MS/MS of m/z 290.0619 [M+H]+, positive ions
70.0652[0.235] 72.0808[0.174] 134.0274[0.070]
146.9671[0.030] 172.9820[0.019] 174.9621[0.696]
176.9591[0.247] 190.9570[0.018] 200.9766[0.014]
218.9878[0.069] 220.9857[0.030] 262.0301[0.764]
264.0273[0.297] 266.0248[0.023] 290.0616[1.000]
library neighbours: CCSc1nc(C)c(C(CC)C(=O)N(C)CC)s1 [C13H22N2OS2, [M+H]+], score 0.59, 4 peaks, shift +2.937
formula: C12H16ClNO3S
precursor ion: C12H17ClNO3S+
rdbe: 5
groups: sulfonamide, benzene ring, pyrrolidine, aryl chloride
smiles: O(CC)c1ccc(Cl)cc1S(=O)(=O)N1CCCC1
name: 1-(5-chloro-2-ethoxybenzenesulfonyl)pyrrolidine
instrument: Bruker timsTOF Pro 2
collision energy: 20 eV
ccs: 156.6
